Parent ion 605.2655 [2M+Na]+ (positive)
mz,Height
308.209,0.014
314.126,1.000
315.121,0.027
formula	C18H17N3O
instrument	Bruker timsTOF Pro 2
collision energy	20 eV
ccs	250.5
